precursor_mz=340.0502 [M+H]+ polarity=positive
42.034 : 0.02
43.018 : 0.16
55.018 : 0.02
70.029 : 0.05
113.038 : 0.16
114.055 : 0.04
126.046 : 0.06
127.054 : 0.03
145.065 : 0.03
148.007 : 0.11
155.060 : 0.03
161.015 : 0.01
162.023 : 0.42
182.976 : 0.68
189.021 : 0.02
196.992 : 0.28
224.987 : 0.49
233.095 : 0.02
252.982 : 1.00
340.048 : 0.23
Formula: C16H15Cl2NO3
Report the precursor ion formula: C16H16Cl2NO3+
Formula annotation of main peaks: 252.982 C12H7Cl2O2+, 224.987 C11H7Cl2O+, 196.992 C10H7Cl2+, 182.976 C9H5Cl2+, 162.023 C10H7Cl+, 114.055 C5H8NO2+, 70.029 C3H4NO+, 43.018 C2H3O+
Translate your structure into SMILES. Cc1oc(-c2ccc(Cl)cc2Cl)cc1C(=O)N1CCOCC1
Which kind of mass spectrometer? Orbitrap ID-X, MSn scans merged into one pseudo-MS2
Collision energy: stepped or merged NCE 20/30/40/60
